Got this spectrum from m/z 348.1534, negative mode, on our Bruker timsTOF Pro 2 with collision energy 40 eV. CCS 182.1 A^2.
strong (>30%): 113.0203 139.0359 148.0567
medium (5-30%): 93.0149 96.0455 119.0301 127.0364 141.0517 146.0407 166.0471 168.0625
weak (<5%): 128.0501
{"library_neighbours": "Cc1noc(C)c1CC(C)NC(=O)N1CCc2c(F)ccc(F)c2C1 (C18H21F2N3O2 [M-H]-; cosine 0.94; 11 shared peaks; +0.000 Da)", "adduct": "[M-H]-", "candidate_formulas": "C11H21F2N9S (-0.6 ppm), C18H21F2N3O2 (+1.4 ppm), C16H26F2NO3P (-3.3 ppm), C12H24ClN7O3 (-6.4 ppm); 52 CHNOPSFCl formulas within 10 ppm", "formula": "C18H21F2N3O2", "precursor_ion": "C18H20F2N3O2-", "smiles": "CCC(NC(=O)N1CCc2c(F)ccc(F)c2C1)c1c(C)noc1C"}
